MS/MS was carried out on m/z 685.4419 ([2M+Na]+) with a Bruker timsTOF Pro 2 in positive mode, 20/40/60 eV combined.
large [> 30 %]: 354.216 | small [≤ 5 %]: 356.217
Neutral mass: 331.2260
Assigned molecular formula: C19H29N3O2
